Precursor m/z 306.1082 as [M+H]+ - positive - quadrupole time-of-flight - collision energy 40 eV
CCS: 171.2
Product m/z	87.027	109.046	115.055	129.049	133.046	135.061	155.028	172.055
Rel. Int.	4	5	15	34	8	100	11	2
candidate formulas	C15H16FN3OS (+3.6 ppm), C12H20NO6P (-6.2 ppm), C8H20ClN3O7 (+6.4 ppm), C10H11N9O3 (+8.0 ppm); 45 CHNOPSFCl formulas within 10 ppm
formula	C15H16FN3OS
diagnostic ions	109.046 = fluorobenzyl
smiles	Cc1nc(NC(=O)NC2CCc3cc(F)ccc32)sc1C
